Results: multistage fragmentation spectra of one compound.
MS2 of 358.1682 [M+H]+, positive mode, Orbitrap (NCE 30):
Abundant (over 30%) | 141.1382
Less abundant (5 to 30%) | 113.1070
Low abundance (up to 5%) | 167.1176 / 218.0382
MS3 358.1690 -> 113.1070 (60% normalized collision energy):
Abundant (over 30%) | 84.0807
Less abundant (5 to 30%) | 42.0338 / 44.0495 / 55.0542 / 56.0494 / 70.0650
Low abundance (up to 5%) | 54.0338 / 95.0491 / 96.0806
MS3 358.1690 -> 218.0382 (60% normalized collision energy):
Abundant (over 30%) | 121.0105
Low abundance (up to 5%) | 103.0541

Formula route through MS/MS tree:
C18H24N5OS+ -(C12H11N3OS)-> C6H13N2+
C18H24N5OS+ -(C8H16N2)-> C10H8N3OS+
formula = C18H23N5OS
smiles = O=C(NCc1nnc(-c2ccccc2)s1)N1CCC(N2CCCC2)C1
